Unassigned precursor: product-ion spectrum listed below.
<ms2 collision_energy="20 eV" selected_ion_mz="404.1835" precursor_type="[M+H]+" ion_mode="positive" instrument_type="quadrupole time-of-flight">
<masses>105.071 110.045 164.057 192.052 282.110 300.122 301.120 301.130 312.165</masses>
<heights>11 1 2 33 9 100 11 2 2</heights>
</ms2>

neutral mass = 403.1757
precursor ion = C21H22N7O2+
fragments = 300.122 C13H14N7O2+; 282.110 C13H12N7O+; 192.052 C7H6N5O2+; 105.071 C8H9+
formula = C21H21N7O2
rdbe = 15
groups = amide; aniline nitrogen; benzene ring
smiles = CC(Nc1ccc(NC(=O)CCc2nc(-c3nnc[nH]3)no2)cc1)c1ccccc1
